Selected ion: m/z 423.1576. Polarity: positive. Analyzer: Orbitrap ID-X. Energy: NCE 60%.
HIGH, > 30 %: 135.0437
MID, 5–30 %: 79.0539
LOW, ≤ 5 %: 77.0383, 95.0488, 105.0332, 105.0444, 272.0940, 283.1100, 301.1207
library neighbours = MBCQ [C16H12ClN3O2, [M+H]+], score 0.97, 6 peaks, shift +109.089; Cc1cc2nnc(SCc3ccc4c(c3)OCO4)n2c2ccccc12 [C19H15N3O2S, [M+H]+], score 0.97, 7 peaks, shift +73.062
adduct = [M+H]+
formula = C21H19FN6O3
precursor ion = C21H20FN6O3+
fragments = 135.0437 C8H7O2+; 95.0488 C6H7O+; 79.0539 C6H7+
smiles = Fc1ccc(-n2ncc3c(NCCO)nc(NCc4ccc5c(c4)OCO5)nc32)cc1
